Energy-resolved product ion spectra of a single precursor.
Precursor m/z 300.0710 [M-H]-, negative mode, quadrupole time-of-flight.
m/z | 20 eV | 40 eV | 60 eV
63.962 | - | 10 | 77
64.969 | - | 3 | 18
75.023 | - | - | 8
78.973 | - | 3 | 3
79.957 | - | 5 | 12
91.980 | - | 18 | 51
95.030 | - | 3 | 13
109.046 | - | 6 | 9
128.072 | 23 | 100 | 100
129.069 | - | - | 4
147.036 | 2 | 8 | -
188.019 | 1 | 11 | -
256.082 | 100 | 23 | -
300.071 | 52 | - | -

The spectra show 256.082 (C12H15FNO2S-) as the strongest signal at low energy, with 128.072 (C6H10NO2-) taking its place at high energy.
For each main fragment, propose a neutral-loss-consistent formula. 256.082 C12H15FNO2S-, 188.019 C7H7FNO2S-, 128.072 C6H10NO2-, 95.030 C6H4F-, 91.980 CH2NO2S-, 79.957 O3S-, 64.969 HO2S-, 63.962 O2S-
Provide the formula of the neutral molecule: C13H16FNO4S
Structural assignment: C(=O)(O)C1CCCN(S(=O)(=O)Cc2cccc(F)c2)C1
